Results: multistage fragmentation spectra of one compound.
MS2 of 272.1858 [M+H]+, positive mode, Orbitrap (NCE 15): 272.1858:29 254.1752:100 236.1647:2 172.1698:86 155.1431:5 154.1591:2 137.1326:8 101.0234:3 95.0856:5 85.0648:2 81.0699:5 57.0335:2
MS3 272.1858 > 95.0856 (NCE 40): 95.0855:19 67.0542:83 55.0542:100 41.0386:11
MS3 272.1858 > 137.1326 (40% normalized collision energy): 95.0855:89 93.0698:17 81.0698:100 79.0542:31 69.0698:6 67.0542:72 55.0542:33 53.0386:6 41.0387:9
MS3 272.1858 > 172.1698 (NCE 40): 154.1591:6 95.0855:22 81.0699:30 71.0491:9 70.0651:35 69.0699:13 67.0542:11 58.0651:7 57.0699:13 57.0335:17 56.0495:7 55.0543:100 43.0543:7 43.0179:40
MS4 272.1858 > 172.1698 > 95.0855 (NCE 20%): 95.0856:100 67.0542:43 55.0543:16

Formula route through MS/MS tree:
C14H26NO4+ -(C7H15NO4)-> C7H11+
C14H26NO4+ -(C4H9NO4)-> C10H17+
C14H26NO4+ -(C4H4O3)-> C10H22NO+ -(C3H11NO)-> C7H11+
Elemental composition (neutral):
C14H25NO4
Based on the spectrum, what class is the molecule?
Lipids and lipid-like molecules > Fatty Acyls > Fatty amides
Compound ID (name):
4-oxo-4-(3-oxodecan-2-ylamino)butanoic acid
Structure, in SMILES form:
CCCCCCCC(=O)C(C)NC(=O)CCC(=O)O
